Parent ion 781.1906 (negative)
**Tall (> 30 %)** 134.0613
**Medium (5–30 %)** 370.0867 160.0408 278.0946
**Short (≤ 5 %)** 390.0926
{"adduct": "[2M-H]-", "formula": "C18H18FN3O4S", "precursor_ion": "C36H35F2N6O8S2-", "fragments": "370.0867 C18H16N3O4S-; 160.0408 C9H6NO2-; 134.0613 C8H8NO-", "groups": "amide, aniline nitrogen, sulfonamide, benzene ring, aryl fluoride", "smiles": "NC(=O)c1ccc(CC(=O)Nc2cc(N3CCCS3(=O)=O)ccc2F)cc1", "instrument": "Bruker timsTOF Pro 2", "collision_energy": "60 eV", "ccs": "248.5"}
